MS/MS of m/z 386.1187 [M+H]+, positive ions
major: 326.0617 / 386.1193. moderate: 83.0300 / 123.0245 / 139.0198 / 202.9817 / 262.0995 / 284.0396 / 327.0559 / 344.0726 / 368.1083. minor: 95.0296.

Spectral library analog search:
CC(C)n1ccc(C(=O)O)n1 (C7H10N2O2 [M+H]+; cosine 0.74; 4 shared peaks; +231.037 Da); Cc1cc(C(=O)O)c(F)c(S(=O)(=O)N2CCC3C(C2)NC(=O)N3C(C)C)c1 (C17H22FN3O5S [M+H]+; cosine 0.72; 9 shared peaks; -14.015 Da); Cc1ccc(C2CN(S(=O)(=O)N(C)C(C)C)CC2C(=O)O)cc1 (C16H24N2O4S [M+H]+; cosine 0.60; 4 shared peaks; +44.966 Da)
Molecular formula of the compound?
C16H20FN3O5S
Major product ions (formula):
368.1083 C16H19FN3O4S+, 344.0726 C13H15FN3O5S+, 327.0559 C14H14FNO5S+, 326.0617 C13H13FN3O4S+, 202.9817 C7H4FO4S+
What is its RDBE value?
8
Which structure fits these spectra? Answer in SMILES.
CC(C)N1C(=O)NC2CN(S(=O)(=O)c3ccc(C(=O)O)cc3F)CCC21
Instrument:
Bruker timsTOF Pro 2
Energy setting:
stepped 20/40/60 eV
Collision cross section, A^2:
183.9
